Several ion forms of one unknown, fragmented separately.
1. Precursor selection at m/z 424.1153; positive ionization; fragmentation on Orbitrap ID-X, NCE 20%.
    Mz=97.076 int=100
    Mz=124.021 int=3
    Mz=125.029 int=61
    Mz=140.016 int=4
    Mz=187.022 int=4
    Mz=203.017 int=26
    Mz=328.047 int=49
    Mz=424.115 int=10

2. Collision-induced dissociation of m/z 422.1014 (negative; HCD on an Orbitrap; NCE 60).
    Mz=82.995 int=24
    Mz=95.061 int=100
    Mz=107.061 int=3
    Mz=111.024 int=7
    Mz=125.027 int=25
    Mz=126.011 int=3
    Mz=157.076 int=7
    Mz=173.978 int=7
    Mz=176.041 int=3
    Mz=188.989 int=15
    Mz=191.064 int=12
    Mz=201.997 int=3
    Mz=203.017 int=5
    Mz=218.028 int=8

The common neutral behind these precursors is 423.1080 from 424.1153 as [M+H]+, 423.1087 from 422.1014 as [M-H]-.
What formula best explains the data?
C19H22FN3O3S2
Write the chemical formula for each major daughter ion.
from the [M+H]+ precursor, 328.047 C14H15FNO3S2+, 203.017 C8H8FO3S+, 187.022 C8H8FO2S+, 125.029 C6H7NS+, 97.076 C5H9N2+
Molecular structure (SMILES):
CCOc1ccc(S(=O)(=O)NCC(c2ccsc2)n2nc(C)cc2C)cc1F
